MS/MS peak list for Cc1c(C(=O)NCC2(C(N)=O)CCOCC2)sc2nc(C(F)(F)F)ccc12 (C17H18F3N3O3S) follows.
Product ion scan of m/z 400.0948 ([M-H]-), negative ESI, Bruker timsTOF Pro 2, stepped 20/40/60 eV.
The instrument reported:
above 30% of base peak: 183.0775 [C8H11N2O3-]; 216.0105; 400.0951 [C17H17F3N3O3S-]
5-30%: 196.0045; 215.0030
